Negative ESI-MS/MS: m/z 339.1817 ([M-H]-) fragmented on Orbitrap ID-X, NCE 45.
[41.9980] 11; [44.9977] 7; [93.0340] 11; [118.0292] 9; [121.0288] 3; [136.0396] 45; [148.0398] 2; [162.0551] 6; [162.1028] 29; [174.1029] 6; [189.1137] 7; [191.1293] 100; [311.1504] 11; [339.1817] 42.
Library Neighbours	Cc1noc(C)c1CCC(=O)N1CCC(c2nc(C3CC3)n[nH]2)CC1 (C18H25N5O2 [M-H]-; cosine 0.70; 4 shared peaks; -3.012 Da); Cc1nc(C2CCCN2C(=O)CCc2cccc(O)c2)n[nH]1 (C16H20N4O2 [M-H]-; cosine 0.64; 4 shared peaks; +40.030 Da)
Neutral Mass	340.1899
Formula	C19H24N4O2
Fragments	311.1504 C17H19N4O2-, 191.1293 C10H15N4-, 162.1028 C9H12N3-, 136.0396 C7H6NO2-, 93.0340 C6H5O-
Neutral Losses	C2H4 (ethylene) to 311.1504
Smiles	CCOc1ccccc1C(=O)N1CCC(c2nc(C3CC3)n[nH]2)CC1
Name	4-(5-CYCLOPROPYL-4H-1,2,4-TRIAZOL-3-YL)-1-(2-ETHOXYBENZOYL)PIPERIDINE
